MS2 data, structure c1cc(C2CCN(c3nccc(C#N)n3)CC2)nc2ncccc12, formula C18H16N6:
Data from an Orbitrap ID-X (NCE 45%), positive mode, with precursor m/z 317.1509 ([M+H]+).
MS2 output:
strong (>30%): 131.060 [C8H7N2+] 132.068 [C8H8N2+] 197.107 [C13H13N2+]
medium (5-30%): 147.080 168.068 [C11H8N2+] 169.076 [C11H9N2+] 171.092 [C11H11N2+] 182.084 [C12H10N2+] 183.092 [C12H11N2+] 195.092 [C13H11N2+] 300.124 [C18H14N5+] 315.135 317.151 [C18H17N6+]
weak (<5%): 133.051 [C6H5N4+] 181.076 [C12H9N2+] 185.107 [C12H13N2+]
